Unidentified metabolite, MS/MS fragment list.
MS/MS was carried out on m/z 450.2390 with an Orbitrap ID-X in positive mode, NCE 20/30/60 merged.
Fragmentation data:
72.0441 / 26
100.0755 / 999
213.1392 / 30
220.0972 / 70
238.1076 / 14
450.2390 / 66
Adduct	[M+H]+
Formula	C26H31N3O4
Smiles	CC(=O)NCCCOc1ccc(C(=O)N2CCC(N3C(=O)CCc4ccccc43)CC2)cc1
